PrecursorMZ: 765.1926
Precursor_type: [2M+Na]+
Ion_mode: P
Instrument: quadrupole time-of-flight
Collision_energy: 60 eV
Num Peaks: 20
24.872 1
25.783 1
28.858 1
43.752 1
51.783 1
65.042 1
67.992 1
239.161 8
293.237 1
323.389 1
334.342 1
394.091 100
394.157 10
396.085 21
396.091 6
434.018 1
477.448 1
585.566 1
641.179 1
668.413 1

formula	C17H17ClF3N3O
smiles	O=C(Nc1cnn(-c2ccccc2Cl)c1)C1CCC(C(F)(F)F)CC1
